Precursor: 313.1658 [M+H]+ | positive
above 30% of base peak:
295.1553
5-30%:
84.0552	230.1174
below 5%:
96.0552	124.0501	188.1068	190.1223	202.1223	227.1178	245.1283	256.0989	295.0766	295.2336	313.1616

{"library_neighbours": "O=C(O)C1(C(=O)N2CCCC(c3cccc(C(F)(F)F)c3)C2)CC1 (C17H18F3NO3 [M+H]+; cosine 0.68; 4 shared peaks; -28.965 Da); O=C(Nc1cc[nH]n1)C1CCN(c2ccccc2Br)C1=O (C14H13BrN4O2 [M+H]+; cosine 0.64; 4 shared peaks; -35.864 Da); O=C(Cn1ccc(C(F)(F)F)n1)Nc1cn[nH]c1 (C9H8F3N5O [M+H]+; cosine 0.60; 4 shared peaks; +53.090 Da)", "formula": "C17H20N4O2", "fragments": "295.1553 C17H19N4O+; 230.1174 C14H16NO2+; 227.1178 C14H15N2O+; 84.0552 C3H6N3+", "rdbe": "10", "smiles": "CC(C)Cn1ccc2c(OCC(=O)Nc3ccn[nH]3)cccc21", "instrument": "Orbitrap ID-X", "collision_energy": "15% (normalized)"}
